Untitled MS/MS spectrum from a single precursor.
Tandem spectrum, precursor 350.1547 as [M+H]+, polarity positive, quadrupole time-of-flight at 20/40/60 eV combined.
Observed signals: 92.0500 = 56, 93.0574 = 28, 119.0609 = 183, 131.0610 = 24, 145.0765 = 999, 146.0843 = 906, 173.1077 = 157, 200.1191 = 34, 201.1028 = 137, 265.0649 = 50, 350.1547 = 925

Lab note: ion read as [M+H]+, so M = 350.1547 - 1.0073 = 349.1474 Da.
Of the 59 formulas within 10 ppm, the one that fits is C17H23N3O3S (+4.0 ppm, RDBE 8).
Assign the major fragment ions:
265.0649 C12H13N2O3S+, loss of C5H11N
146.0843 C9H10N2+, loss of C8H14NO3S
145.0765 C9H9N2+, loss of C8H15NO3S
119.0609 C7H7N2+, loss of C10H17NO3S
92.0500 C6H6N+, loss of C11H18N2O3S
Annotation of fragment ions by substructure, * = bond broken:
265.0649 *C(=O)C(C)S(=O)(=O)Cc1cn2cccc(C)c2n1
146.0843 *Cc1cn2cccc(C)c2n1
145.0765 *Cc1cn2cccc(C)c2n1
119.0609 *c1cn2cccc(*)c2n1
Output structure Cc1cccn2cc(CS(=O)(=O)C(C)C(=O)NC3CCCC3)nc12, formula C17H23N3O3S.
